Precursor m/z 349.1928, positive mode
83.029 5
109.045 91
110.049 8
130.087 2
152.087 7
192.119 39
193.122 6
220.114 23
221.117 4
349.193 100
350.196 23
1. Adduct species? [M+H]+
2. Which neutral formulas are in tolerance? C19H25FN2O3 (+1.7 ppm), C9H26F2N8O2S (-3.5 ppm), C14H23F3N6O (-8.7 ppm); 41 CHNOPSFCl formulas within 10 ppm
3. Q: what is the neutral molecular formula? C19H25FN2O3
4. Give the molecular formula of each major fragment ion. 220.114 C13H15FNO+, 192.119 C12H15FN+, 152.087 C9H11FN+, 109.045 C7H6F+
5. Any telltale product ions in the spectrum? 109.045 = fluorobenzyl
6. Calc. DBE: 8
7. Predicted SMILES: O=C(O)C1CCN(C(=O)C2CCCN(Cc3cccc(F)c3)C2)CC1
8. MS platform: Bruker timsTOF Pro 2
9. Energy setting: stepped 20/40/60 eV
10. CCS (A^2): 184.7
